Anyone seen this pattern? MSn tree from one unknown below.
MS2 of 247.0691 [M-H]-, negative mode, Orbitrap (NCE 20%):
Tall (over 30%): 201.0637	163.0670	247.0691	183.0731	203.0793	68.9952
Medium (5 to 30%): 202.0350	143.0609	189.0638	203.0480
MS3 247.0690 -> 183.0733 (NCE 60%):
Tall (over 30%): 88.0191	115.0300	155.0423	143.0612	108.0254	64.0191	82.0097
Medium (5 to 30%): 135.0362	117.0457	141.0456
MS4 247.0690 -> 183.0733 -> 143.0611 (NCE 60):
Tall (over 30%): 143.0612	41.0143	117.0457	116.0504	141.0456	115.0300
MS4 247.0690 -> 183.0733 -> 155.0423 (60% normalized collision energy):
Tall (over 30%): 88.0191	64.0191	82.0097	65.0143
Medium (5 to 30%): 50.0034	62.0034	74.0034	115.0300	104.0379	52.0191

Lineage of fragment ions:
C10H10F3N2O2- -(CHFO2)-> C9H9F2N2- -(F2H2)-> C9H7N2-
C10H10F3N2O2- -(CHFO2)-> C9H9F2N2- -(C2H4)-> C7H5F2N2-
{"formula": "C10H11F3N2O2", "smiles": "O=C(O)Cn1nc(C(F)(F)F)c2c1CCCC2"}
